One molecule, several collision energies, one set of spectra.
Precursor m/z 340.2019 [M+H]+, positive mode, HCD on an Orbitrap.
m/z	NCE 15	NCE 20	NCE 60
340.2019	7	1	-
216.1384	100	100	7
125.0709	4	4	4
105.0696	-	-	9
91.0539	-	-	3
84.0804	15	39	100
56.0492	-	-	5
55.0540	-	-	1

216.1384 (C14H18NO+) rules the low-energy spectrum, and 84.0804 (C5H10N+) rules the high-energy one.
1. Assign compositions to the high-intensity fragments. 216.1384 C14H18NO+, 84.0804 C5H10N+
2. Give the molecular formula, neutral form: C20H25N3O2
3. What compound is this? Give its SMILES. Cc1cc(C)nc(OC2CCCN(C(=O)CCc3ccccc3)C2)n1
